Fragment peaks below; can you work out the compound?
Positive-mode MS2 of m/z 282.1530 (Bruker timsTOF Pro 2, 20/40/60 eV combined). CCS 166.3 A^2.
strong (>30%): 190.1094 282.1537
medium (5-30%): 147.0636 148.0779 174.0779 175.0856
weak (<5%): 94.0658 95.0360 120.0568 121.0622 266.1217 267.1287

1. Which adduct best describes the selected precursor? [M+H]+
2. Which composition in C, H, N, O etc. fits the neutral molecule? C13H17F2N5
3. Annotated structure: CC(C)c1cc(N2CC(CC(F)F)C2)n2ncnc2n1
4. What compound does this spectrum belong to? 3-(2,2-difluoroethyl)-1-[5-(propan-2-yl)-[1,2,4]triazolo[1,5-a]pyrimidin-7-yl]azetidine
